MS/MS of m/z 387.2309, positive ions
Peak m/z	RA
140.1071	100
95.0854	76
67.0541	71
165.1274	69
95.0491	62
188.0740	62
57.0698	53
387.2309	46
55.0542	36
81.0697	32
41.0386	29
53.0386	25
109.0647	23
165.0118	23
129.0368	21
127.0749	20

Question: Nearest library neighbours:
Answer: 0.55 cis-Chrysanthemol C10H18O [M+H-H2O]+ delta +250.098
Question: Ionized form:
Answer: [M+H]+
Question: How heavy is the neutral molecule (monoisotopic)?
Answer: 386.2239
Question: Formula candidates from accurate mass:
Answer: C19H34N2O4S (-0.8 ppm), C19H37ClF2OS (+3.8 ppm), C18H37F2O2PS (+4.2 ppm), C14H29F3N6O3 (-4.4 ppm), C22H33F3S (-4.9 ppm); 33 CHNOPSFCl formulas within 5 ppm
Question: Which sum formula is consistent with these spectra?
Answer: C19H34N2O4S
Question: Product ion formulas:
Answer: 188.0740 C8H14NO2S+; 165.1274 C11H17O+; 140.1071 C8H14NO+; 95.0854 C7H11+; 95.0491 C6H7O+; 67.0541 C5H7+; 57.0698 C4H9+; 55.0542 C4H7+
Question: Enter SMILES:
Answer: C1(C(=O)N2CCOC3(CCS(=N)(=O)CC3)C2)CC(O)(CCC(C)(C)C)C1
Question: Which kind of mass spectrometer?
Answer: Orbitrap ID-X, MSn scans merged into one pseudo-MS2
Question: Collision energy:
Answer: stepped or merged NCE 20/40/45/60
